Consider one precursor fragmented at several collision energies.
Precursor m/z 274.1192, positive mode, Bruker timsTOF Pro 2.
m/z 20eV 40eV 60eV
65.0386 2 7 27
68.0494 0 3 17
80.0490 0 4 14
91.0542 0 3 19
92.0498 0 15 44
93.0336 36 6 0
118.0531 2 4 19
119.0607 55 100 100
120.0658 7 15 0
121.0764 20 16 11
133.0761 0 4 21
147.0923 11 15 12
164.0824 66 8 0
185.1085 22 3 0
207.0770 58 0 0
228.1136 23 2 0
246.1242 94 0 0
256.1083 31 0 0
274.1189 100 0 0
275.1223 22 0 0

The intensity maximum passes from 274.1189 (C14H16N3O3+) at low energy to 119.0607 (C7H7N2+) at high energy.
The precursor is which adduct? [M+H]+
Which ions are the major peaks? 256.1083 C14H14N3O2+; 246.1242 C13H16N3O2+; 228.1136 C13H14N3O+; 164.0824 C8H10N3O+; 121.0764 C7H9N2+; 119.0607 C7H7N2+; 118.0531 C7H6N2+; 93.0336 C6H5O+
Best-fit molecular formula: C14H15N3O3
Q: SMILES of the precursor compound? O=C(NC1CC2(C(=O)O)CC12)c1ccnc(C2CC2)n1
